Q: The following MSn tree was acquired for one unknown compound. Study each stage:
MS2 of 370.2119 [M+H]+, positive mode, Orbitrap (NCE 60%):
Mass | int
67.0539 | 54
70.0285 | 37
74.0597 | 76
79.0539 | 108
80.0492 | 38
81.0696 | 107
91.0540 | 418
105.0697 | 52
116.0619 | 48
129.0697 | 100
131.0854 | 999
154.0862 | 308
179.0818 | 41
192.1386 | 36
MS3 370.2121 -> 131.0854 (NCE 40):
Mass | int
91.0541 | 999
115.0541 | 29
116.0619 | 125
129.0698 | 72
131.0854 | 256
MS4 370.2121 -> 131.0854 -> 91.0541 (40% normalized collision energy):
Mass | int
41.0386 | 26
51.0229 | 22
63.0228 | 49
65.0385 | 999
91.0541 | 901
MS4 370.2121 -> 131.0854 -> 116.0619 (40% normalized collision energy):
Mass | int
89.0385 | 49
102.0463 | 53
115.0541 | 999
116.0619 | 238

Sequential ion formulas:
C21H28N3O3+ -(C11H17N3O3)-> C10H11+ -(C3H4)-> C7H7+
C21H28N3O3+ -(C11H17N3O3)-> C10H11+ -(CH3)-> C9H8+
1. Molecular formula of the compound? C21H27N3O3
2. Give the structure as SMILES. O=C(NCc1noc2c1CCCC2)N1CCOC(CCc2ccccc2)C1
